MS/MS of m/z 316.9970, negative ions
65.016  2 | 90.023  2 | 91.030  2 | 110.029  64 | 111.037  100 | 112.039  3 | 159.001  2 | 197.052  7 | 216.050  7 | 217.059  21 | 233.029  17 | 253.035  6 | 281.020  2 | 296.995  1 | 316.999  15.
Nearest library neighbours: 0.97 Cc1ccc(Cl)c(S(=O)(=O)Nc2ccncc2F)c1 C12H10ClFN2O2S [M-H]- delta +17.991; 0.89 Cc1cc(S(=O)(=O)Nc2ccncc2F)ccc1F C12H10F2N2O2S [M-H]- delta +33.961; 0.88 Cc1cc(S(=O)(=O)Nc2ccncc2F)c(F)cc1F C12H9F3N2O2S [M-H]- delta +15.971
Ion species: [M-H]-
Formula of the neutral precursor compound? C12H9ClF2N2O2S
What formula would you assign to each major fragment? 111.037 C5H4FN2-
What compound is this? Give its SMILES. Cc1cc(S(=O)(=O)Nc2ccncc2F)c(Cl)cc1F
Instrument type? Bruker timsTOF Pro 2
Collision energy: 40 eV
Collision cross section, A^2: 161.4
